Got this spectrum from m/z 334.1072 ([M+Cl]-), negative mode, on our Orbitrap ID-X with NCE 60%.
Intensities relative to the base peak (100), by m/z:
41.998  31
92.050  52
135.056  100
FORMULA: C15H17N5O2
FRAGMENTS: 135.056 C7H7N2O-, 92.050 C6H6N-, 41.998 CNO-
SMILES: Cn1nnc2c1CC(C(=O)Nc1ccc(C(N)=O)cc1)CC2
